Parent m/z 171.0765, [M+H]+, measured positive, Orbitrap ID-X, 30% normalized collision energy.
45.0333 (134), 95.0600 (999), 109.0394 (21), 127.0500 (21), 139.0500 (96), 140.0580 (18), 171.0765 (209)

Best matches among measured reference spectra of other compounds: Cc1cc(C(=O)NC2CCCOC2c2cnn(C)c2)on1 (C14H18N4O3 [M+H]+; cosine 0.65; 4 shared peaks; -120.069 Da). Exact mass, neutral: 170.0691. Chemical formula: C7H10N2O3. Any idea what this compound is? 3-(methoxymethyl)-1-methyl-1H-pyrazole-4-carboxylic acid. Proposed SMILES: COCc1nn(C)cc1C(=O)O.
